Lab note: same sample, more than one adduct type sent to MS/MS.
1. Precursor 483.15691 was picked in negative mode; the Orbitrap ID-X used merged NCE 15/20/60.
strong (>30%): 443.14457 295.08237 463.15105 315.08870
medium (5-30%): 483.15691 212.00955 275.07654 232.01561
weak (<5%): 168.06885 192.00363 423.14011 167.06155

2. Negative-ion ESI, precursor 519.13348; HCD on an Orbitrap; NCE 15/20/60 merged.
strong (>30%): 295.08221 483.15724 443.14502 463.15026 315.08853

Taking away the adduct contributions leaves 484.1642 from 483.15691 as [M-H]-; 484.1641 from 519.13348 as [M+Cl]-.
{"formula": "C24H23F3N6S", "fragments": "from the [M+Cl]- precursor, 483.15724 C24H22F3N6S-, 463.15026 C24H21F2N6S-, 443.14502 C24H20FN6S-", "smiles": "C1CC(Nc2ncnc3sc(CC(F)(F)F)cc23)CCN1Cc1ccc2[nH]c(C#N)cc2c1C"}
